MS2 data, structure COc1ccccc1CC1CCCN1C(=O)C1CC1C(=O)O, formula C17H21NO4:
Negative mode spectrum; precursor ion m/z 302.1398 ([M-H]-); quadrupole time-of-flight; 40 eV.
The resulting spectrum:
84.047 / 15 = C4H6NO-
106.043 / 100 = C7H6O-
107.052 / 8 = C7H7O-
110.025 / 26 = C5H4NO2-
142.052 / 3 = C6H8NO3-
145.066 / 83 = C10H9O-
159.082 / 4 = C11H11O-
302.138 / 3
CCS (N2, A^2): 173.3
